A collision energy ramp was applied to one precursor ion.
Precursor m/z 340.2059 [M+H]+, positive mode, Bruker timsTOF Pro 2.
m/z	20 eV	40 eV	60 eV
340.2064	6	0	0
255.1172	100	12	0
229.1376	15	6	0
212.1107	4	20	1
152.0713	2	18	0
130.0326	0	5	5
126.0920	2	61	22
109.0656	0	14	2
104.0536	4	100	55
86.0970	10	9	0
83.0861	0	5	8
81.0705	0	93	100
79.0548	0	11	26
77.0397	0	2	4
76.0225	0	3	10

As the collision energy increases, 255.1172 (C12H19N2O2S+) gives way to 81.0705 (C6H9+) as the dominant ion.
FRAGMENTS	255.1172 C12H19N2O2S+, 229.1376 C11H21N2OS+, 212.1107 C11H18NOS+, 152.0713 C8H10NO2+, 126.0920 C7H12NO+, 109.0656 C7H9O+, 104.0536 C4H10NS+, 86.0970 C5H12N+
FORMULA	C17H29N3O2S
SMILES	O=C(NC1CCCC1)NC1CCC(C(=O)N2CCSCC2)CC1
